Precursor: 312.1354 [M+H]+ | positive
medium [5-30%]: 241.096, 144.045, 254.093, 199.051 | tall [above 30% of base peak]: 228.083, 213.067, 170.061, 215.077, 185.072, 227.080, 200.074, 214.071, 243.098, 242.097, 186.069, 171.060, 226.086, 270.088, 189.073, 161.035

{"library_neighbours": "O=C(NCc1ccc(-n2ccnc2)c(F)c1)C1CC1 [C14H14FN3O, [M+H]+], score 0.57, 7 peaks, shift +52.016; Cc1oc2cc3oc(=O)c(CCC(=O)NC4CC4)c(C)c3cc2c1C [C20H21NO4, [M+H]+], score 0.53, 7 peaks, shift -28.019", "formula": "C17H17N3O3", "precursor_ion": "C17H18N3O3+", "groups": "amide; pyridine; furan", "smiles": "Cc1cc(-c2cc(C(=O)NC3CC3)c3c(C)noc3n2)c(C)o1", "name": "N-cyclopropyl-6-(2,5-dimethylfuran-3-yl)-3-methyl-[1,2]oxazolo[5,4-b]pyridine-4-carboxamide", "instrument": "Bruker timsTOF Pro 2", "collision_energy": "40 eV", "ccs": "176.7"}
